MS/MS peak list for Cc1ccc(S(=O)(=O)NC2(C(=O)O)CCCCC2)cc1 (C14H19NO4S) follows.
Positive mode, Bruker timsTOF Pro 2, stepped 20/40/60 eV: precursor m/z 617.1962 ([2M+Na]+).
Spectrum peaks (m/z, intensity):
194.021	0.054
194.026	0.153
320.093	1.000
CCS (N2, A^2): 244.8
